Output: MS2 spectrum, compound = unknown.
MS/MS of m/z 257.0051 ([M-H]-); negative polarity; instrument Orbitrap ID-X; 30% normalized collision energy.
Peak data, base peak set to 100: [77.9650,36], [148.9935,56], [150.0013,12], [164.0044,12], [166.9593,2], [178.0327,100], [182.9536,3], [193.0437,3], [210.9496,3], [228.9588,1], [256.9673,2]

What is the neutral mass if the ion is [M-H]-? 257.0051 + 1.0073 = 258.0124 Da.
With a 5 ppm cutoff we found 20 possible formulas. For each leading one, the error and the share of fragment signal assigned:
C6H8F2N2O5S +0.7 ppm, 16%
C8H12ClFO4S -2.0 ppm, 5%
C9H10N2O3S2 -3.5 ppm, 96%
C7H4F2N6OS -4.5 ppm, 35%
C7H10ClF2N2O2P -4.9 ppm, 30%
Peak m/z 178.0327 is consistent with C9H8NOS-, a subformula of C9H10N2O3S2 but not of C7H4F2N6OS.
On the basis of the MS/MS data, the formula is C9H10N2O3S2 (-3.5 ppm; 6 rings and double bonds).
Consistent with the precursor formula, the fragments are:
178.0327 C9H8NOS-, loss of HNO2S
150.0013 C7H4NOS-, loss of C2H5NO2S
148.9935 C7H3NOS-, loss of C2H6NO2S
77.9650 NO2S-, loss of C9H9NOS
Structural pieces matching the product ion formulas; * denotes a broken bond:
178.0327 *c1nc2ccc(OCC)cc2s1
150.0013 *Oc1ccc2nc(*)sc2c1
148.9935 *Oc1ccc2nc(*)sc2c1
77.9650 *S(N)(=O)=O
We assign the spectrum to ethoxzolamide, formula C9H10N2O3S2, SMILES CCOc1ccc2nc(S(N)(=O)=O)sc2c1.
